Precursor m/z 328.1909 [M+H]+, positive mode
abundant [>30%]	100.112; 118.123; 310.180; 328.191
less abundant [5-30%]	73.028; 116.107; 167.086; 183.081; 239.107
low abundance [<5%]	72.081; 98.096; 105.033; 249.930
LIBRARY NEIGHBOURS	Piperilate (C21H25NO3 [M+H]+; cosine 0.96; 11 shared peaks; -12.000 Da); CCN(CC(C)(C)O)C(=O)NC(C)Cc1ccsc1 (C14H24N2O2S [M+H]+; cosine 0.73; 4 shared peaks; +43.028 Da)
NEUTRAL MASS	327.1834
CANDIDATE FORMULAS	C12H27ClFN5O2 (-0.3 ppm), C20H25NO3 (+0.5 ppm), C10H23F2N7O3 (+1.8 ppm), C15H26ClN5O (+3.2 ppm); 14 CHNOPSFCl formulas within 5 ppm
FORMULA	C20H25NO3
CLASS	Diphenylmethanes
GROUPS	ester, alcohol, tertiary amine, benzene ring
NAME	Benactyzine
SMILES	CCN(CC)CCOC(=O)C(O)(c1ccccc1)c1ccccc1
INSTRUMENT	Orbitrap ID-X
COLLISION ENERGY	NCE 20%
